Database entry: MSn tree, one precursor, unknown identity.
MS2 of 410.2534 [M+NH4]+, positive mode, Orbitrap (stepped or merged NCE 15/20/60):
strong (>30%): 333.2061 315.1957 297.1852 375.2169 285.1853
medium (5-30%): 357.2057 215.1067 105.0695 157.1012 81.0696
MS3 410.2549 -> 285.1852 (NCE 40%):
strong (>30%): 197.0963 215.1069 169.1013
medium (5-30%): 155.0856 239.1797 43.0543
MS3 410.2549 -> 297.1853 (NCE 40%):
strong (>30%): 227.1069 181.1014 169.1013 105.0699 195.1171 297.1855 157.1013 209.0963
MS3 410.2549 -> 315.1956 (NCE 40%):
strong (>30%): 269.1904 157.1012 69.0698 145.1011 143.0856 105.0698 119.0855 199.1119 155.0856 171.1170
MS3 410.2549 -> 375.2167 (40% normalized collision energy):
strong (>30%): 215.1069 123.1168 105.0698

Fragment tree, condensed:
C22H36NO6+ -(C3H11NO4)-> C19H25O2+
C22H36NO6+ -(C2H11NO4)-> C20H25O2+
C22H36NO6+ -(C2H9NO3)-> C20H27O3+
C22H36NO6+ -(H5NO)-> C22H31O5+
Determine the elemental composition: C22H32O6. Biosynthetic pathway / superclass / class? Terpenoids > Diterpenoids. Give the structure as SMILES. CC(=O)OCC(=CC(=O)O)CCC1C(C=O)=CC(O)C2C(C)(C)CCCC12C. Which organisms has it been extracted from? Acritopappus confertus.
